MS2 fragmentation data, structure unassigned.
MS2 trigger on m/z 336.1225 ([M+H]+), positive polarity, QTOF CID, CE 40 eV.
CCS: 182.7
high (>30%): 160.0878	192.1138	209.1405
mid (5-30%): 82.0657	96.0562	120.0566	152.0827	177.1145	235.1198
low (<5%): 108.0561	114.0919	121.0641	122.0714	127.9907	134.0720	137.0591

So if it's [M+H]+, the molecule itself is 336.1225 - 1.0073 = 335.1152 Da.
Of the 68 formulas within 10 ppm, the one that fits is C15H18ClN5O2 (+1.0 ppm, RDBE 9).
Main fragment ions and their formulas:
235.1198 C11H15N4O2+, loss of C4H4ClN
209.1405 C10H17N4O+, loss of C5H2ClNO
192.1138 C10H14N3O+, loss of C5H5ClN2O
160.0878 C9H10N3+, loss of C6H9ClN2O2
152.0827 C7H10N3O+, loss of C8H9ClN2O
96.0562 C4H6N3+, loss of C11H13ClN2O2
82.0657 C5H8N+, loss of C10H11ClN4O2
Structural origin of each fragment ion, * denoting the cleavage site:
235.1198 *C(=O)NCC1CC(OC)CN1c1ccncn1
209.1405 *NCC1CC(OC)CN1c1ccncn1
192.1138 *CC1CC(OC)CN1c1ccncn1
160.0878 *CC1CC(*)CN1c1ccncn1
The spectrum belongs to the C15H18ClN5O2 compound COC1CC(CNC(=O)c2cc(Cl)c[nH]2)N(c2ccncn2)C1.
